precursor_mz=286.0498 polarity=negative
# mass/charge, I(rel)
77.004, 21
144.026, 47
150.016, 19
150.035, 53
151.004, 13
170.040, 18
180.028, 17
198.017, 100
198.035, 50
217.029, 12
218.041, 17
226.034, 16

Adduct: [M-H]-
Neutral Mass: 287.0569
Formula: C13H9F4NO2
Fragments: 198.035 C12H5FNO-; 198.017 C9H3F3NO-; 150.035 C11H4N-; 150.016 C8H2F2N-; 77.004 C5HO-
Smiles: O=C(NC(c1ccc(F)cc1)C(F)(F)F)c1ccco1
Instrument: Bruker timsTOF Pro 2
Collision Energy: 40 eV
Ccs: 157.4
